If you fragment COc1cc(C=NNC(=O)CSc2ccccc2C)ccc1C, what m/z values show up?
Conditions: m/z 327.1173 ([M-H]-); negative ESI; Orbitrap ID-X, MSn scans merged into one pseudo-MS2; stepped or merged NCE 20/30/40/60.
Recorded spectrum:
41.0031 <26>[C2HO-]  41.9984 <34>[CNO-]  44.9981 <28>  72.9754 <31>[C2HOS-]  103.0554 <28>[C8H7-]  106.0664 <55>[C7H8N-]  123.0273 <1000>[C7H7S-]  132.0456 <29>[C8H6NO-]  163.0872 <26>[C9H11N2O-]  180.0486 <96>[C9H10NOS-]
237.1034 <25>  253.1346 <121>  327.1164 <81>[C18H19N2O2S-]
